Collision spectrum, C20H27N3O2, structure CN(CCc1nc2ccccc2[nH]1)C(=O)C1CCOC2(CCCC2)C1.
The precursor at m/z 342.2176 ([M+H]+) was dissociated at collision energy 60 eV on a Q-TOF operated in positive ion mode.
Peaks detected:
**s [>30%]** 133.077 145.077
**m [5-30%]** 77.039 79.054 81.070 92.050 93.070 95.086
**w [<5%]** 65.039 67.054 91.055 119.061 121.102
Collision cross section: 190.3
